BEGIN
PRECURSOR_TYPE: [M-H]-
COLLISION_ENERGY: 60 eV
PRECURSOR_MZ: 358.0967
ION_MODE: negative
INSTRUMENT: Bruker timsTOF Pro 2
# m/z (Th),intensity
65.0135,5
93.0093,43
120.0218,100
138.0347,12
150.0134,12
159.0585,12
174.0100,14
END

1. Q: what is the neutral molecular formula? C18H18ClN3O3
2. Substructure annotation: carboxylic acid; amide; benzene ring; aryl chloride
3. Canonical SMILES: O=C(O)c1cnc(C(=O)N(Cc2ccccc2Cl)C2CCCC2)cn1
4. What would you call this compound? 5-{[(2-chlorophenyl)methyl](cyclopentyl)carbamoyl}pyrazine-2-carboxylic acid
